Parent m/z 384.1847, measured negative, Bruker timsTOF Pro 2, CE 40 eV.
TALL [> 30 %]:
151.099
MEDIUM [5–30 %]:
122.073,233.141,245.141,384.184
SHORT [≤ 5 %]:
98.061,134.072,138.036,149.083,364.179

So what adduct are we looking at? [M-H]-
Formula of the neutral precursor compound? C20H24FN5O2
Anyone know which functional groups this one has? amide; benzene ring; piperidine; aryl fluoride
Suggested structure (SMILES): O=C(c1ccc(F)cc1)N1CCCC(C(=O)N2CCC(c3nnc[nH]3)CC2)C1
